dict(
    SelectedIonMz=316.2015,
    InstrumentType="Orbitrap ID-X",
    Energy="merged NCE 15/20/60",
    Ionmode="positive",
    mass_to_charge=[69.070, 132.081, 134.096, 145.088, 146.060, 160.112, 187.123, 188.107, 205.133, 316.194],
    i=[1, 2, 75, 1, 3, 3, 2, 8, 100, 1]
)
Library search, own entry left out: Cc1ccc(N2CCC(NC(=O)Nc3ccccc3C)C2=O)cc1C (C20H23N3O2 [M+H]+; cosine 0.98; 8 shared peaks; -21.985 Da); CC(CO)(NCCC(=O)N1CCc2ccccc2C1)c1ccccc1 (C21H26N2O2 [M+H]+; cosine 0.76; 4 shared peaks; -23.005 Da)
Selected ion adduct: [M+H]+
Candidate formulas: C8H23F2N9O2 (-0.2 ppm), C18H25N3O2 (-1.4 ppm), C10H27ClFN7O (-2.4 ppm), C13H28F3N3S (-4.4 ppm); 10 CHNOPSFCl formulas within 5 ppm
Which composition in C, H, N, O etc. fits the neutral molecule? C18H25N3O2
Which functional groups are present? lactam, urea, benzene ring
Please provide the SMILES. c1c(N2CCC(NC(=O)NC3CCCC3)C2=O)ccc(C)c1C
Name: 1-CYCLOPENTYL-3-[1-(3,4-DIMETHYLPHENYL)-2-OXOPYRROLIDIN-3-YL]UREA
